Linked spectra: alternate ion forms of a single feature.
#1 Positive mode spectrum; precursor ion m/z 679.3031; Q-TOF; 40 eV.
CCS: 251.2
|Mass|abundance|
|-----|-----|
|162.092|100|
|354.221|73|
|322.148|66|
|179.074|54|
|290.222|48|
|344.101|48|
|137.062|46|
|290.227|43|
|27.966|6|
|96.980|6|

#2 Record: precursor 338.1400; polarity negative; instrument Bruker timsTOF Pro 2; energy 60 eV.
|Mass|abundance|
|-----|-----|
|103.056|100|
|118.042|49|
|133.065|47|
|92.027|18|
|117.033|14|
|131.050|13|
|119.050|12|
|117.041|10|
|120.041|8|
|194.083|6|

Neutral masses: 339.1479 from 679.3031 as [2M+H]+, 339.1473 from 338.1400 as [M-H]-.
formula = C20H21NO4
fragments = from the [M-H]- precursor, 133.065 C9H9O-; 118.042 C8H6O-; 117.033 C8H5O-; 103.056 C8H7-; 92.027 C6H4O-
smiles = COc1cccc(C(CC(=O)O)NC(=O)C2CCc3ccccc32)c1
